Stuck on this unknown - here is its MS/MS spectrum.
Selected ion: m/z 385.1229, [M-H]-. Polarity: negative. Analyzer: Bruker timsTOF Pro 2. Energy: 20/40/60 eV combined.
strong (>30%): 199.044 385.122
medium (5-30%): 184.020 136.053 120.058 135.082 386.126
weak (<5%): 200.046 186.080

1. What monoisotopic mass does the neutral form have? 386.1300
2. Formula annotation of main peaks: 199.044 C9H11O3S-, 135.082 C9H11O-, 120.058 C8H8O-
3. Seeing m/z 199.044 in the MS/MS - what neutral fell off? C11H10N2O
4. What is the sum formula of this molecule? C20H22N2O4S
5. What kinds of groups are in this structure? methoxy; aniline nitrogen; sulfonamide; benzene ring; pyridine
6. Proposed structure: CCc1cc(=O)c2cc(NS(=O)(=O)c3cc(C)c(OC)c(C)c3)ccc2[nH]1
